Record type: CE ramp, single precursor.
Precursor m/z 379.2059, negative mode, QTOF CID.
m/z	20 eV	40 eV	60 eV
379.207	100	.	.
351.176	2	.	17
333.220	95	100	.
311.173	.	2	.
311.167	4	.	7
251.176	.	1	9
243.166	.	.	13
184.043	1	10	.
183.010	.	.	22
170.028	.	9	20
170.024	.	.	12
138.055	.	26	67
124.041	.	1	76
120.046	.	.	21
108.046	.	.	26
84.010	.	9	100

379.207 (C20H31N2O3S-) rules the low-energy spectrum, and 84.010 (C3H2NO2-) rules the high-energy one.
Name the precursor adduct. [M-H]-
Peak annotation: 351.176 C18H27N2O3S-, 333.220 C19H29N2O3-, 184.043 C8H10NO2S-, 170.028 C7H8NO2S-, 138.055 C7H8NO2-, 124.041 C6H6NO2-, 120.046 C7H6NO-, 108.046 C6H6NO-
Write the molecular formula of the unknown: C20H32N2O3S
Report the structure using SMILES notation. CCC(C)(C)C1CCC(NC(=O)CN2C(=O)CC3(CCSC3)C2=O)CC1
Known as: 2-{6,8-dioxo-2-thia-7-azaspiro[4.4]nonan-7-yl}-N-[4-(2-methylbutan-2-yl)cyclohexyl]acetamide
